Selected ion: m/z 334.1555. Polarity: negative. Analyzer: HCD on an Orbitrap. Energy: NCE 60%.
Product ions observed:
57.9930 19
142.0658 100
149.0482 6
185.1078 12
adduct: [M-H]-
formula: C20H21N3O2
groups: amide; tertiary amine; benzene ring; indole
smiles: CN1CCc2c(c3ccccc3n2Cc2ccc(C(=O)NO)cc2)C1
name: Tubastatin A
